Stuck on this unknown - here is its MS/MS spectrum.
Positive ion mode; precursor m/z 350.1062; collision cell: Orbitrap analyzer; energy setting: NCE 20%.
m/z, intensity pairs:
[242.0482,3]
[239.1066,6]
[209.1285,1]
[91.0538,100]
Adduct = [M+H]+
Neutral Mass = 349.0984
Diagnostic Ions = 91.0538 = benzyl/tropylium
Formula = C17H19NO5S
Smiles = CCOc1ccc(S(=O)(=O)N(C)Cc2ccccc2)cc1C(=O)O
